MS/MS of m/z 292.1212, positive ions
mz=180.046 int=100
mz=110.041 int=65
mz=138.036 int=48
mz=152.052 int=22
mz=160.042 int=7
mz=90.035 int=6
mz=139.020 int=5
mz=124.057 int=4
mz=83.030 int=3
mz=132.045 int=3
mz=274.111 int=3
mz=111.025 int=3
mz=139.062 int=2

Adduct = [M+H]+
Formula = C13H14FN5O2
Fragments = 180.046 C9H7FNO2+; 138.036 C7H5FNO+; 110.041 C6H5FN+
Name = N-(1,3-dimethyl-1H-1,2,4-triazol-5-yl)-3-acetamido-4-fluorobenzamide
Smiles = CC(=O)Nc1cc(C(=O)Nc2nc(C)nn2C)ccc1F
Instrument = Bruker timsTOF Pro 2
Collision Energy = 40 eV
Ccs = 166.0
